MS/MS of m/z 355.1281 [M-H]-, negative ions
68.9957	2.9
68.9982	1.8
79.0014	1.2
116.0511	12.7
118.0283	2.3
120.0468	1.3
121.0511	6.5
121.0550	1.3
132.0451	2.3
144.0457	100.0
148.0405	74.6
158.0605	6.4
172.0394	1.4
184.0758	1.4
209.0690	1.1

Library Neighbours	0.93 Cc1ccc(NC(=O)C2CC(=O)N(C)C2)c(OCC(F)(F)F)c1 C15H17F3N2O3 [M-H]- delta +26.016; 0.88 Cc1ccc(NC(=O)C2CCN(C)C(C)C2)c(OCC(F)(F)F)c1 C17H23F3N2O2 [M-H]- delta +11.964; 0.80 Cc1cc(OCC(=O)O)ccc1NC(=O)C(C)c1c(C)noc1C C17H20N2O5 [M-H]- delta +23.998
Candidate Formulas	C17H19F3N2O3 (+1.7 ppm), C15H24N4O2S2 (+3.7 ppm), C17H25O6P (-9.8 ppm); 82 CHNOPSFCl formulas within 10 ppm
Formula	C17H19F3N2O3
Fragments	148.0405 C8H6NO2-, 144.0457 C9H6NO-, 116.0511 C8H6N-
Smiles	C1C(=O)N(C2CC2)CC1C(=O)Nc1ccc(C)cc1OCC(F)(F)F
Instrument	Bruker timsTOF Pro 2
Collision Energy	60 eV
Ccs	184.1
